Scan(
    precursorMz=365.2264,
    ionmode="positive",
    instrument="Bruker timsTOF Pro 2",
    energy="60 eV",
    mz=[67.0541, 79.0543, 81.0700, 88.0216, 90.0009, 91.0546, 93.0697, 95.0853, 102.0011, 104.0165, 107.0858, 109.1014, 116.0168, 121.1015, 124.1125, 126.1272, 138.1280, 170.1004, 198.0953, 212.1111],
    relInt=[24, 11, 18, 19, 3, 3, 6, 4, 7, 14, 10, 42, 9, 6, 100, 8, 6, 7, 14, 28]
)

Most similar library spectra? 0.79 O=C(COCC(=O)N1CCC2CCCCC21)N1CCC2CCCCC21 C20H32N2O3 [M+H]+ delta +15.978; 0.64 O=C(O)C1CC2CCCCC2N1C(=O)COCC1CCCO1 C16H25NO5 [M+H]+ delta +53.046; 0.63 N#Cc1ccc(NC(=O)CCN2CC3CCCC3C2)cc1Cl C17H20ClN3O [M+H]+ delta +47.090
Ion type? [M+H]+
Which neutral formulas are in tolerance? C20H32N2O2S (+1.9 ppm), C18H34FO4P (+3.4 ppm), C20H29FN2O3 (+8.0 ppm), C10H27F3N8O3 (+9.1 ppm), C19H31F3O3 (-9.4 ppm); 35 CHNOPSFCl formulas within 10 ppm
What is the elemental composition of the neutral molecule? C20H32N2O2S
For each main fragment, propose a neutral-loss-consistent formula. 212.1111 C11H18NOS+, 198.0953 C10H16NOS+, 124.1125 C8H14N+, 109.1014 C8H13+, 104.0165 C3H6NOS+, 88.0216 C3H6NS+, 81.0700 C6H9+, 67.0541 C5H7+
Which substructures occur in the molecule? amide, thioether, pyrrolidine
Annotation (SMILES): O=C(CSCC(=O)N1CCC2CCCCC21)N1CCC2CCCCC21
